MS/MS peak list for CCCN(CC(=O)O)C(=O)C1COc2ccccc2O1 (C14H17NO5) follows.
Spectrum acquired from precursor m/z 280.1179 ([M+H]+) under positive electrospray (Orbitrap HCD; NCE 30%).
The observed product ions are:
72.0804 (33, C4H10N+), 98.0961 (9, C6H12N+), 107.0488 (8, C7H7O+), 118.0859 (38, C5H12NO2+), 128.0702 (3, C6H10NO2+), 135.0437 (100, C8H7O2+), 144.0441 (4, C9H6NO+), 144.1015 (2, C7H14NO2+)
